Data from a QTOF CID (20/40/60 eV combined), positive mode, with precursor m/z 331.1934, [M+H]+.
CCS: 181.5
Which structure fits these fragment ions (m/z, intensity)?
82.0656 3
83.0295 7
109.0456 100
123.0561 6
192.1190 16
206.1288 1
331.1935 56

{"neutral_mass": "330.1856", "fragments": "192.1190 C12H15FN+, 123.0561 C6H7N2O+, 109.0456 C7H6F+", "diagnostic_ions": "109.0456 = fluorobenzyl", "formula": "C18H23FN4O", "groups": "amide, tertiary amine, benzene ring, piperidine, pyrazole, aryl fluoride", "smiles": "N(C(=O)c1cc(CC)n[nH]1)C1CCN(Cc2ccc(F)cc2)CC1"}
